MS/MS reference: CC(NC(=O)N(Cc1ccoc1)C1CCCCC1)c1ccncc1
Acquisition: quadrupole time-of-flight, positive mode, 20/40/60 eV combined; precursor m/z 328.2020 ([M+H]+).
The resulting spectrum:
high (over 30%): m/z 149.0713 [C8H9N2O+]	328.2028 [C19H26N3O2+]
mid (5 to 30%): m/z 81.0336 [C5H5O+]	134.0478 [C7H6N2O+]	180.1389 [C11H18NO+]	79.0419 [C5H5N+]	106.0528 [C6H6N2+]	121.0763 [C7H9N2+]	106.0653 [C7H8N+]	122.0835 [C7H10N2+]	107.0731 [C7H9N+]
low (up to 5%): m/z 80.0494 [C5H6N+]
Ion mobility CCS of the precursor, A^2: 185.3
